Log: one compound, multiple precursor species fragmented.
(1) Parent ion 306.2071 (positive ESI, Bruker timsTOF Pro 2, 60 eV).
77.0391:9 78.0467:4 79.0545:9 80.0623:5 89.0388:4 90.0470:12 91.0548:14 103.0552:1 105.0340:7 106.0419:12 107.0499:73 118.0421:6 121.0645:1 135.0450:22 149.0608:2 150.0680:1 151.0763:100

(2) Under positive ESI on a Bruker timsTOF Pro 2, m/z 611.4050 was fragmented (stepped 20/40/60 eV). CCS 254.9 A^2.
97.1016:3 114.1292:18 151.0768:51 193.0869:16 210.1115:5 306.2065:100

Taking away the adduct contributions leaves 305.1998 from 306.2071 as [M+H]+, 305.1989 from 611.4050 as [2M+H]+.
formula	C18H27NO3
fragments	from the [M+H]+ precursor, 151.0763 C9H11O2+, 135.0450 C8H7O2+, 107.0499 C7H7O+, 91.0548 C7H7+, 90.0470 C7H6+
smiles	C1CCCC(NC(=O)CCc2ccc(OC)c(OC)c2)CC1
